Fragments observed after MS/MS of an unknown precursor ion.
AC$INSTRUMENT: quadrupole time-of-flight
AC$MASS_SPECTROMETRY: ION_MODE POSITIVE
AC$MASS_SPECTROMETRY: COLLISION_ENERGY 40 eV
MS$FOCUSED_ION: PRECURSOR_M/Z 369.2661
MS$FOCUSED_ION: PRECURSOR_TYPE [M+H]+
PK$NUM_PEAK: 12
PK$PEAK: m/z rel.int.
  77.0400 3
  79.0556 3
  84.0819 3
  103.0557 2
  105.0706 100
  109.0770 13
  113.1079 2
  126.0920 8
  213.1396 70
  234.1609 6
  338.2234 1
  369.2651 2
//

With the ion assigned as [M+H]+, the free molecule has mass 369.2661 - 1.0073 = 368.2588.
Within 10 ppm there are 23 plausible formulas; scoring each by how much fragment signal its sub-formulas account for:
C19H33FN4O2 +0.2 ppm, 67%
C20H37N2O2P -1.2 ppm, 67%
C22H32N4O +3.3 ppm, 100%
C15H29FN10 +7.5 ppm, 67%
The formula C22H32N4O best accounts for the observed fragments, at +3.3 ppm and RDBE 9.
Sub-formulas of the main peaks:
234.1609 C13H20N3O+, loss of C9H13N
213.1396 C14H17N2+, loss of C8H16N2O
126.0920 C7H12NO+, loss of C15H21N3
109.0770 C6H9N2+, loss of C16H24N2O
105.0706 C8H9+, loss of C14H24N4O
84.0819 C5H10N+, loss of C17H23N3O
Substructures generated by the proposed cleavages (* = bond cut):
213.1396 *Cc1c(C)nn(Cc2ccc(C)cc2)c1C
105.0706 *Cc1ccc(C)cc1
Pretty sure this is CNCC1CCCN1C(=O)CCc1c(C)nn(Cc2ccc(C)cc2)c1C - formula checks out as C22H32N4O.
